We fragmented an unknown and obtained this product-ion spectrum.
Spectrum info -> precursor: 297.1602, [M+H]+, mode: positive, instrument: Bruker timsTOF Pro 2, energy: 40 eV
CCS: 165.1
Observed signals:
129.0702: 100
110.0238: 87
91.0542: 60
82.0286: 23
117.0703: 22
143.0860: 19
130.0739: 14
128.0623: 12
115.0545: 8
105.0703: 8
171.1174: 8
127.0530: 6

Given [M+H]+, one obtains M = 297.1602 - 1.0073 = 296.1529 Da.
Filtering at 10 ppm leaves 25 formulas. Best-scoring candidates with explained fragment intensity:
C18H20N2O2 +1.5 ppm, 98%
C15H21FN2O3 -2.4 ppm, 98%
C16H25O3P -4.1 ppm, 65%
C11H17FN8O +6.7 ppm, 71%
C15H24N2O2S -9.9 ppm, 98%
Fragment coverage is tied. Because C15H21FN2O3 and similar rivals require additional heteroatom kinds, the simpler C18H20N2O2 is chosen (+1.5 ppm; RDBE 10).
Annotated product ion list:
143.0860 C11H11+, loss of C7H10N2O2
129.0702 C10H9+, loss of C8H12N2O2
128.0623 C10H8+, loss of C8H13N2O2
117.0703 C9H9+, loss of C9H12N2O2
110.0238 C5H4NO2+, loss of C13H17N
91.0542 C7H7+, loss of C11H14N2O2
82.0286 C4H4NO+, loss of C14H17NO
Fragment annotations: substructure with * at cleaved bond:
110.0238 *C(=O)Cc1ccon1
82.0286 *Cc1ccon1
Pretty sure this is C(C(=O)N1CC2CCCCC21c1ccccc1)c1ccon1 - formula checks out as C18H20N2O2.
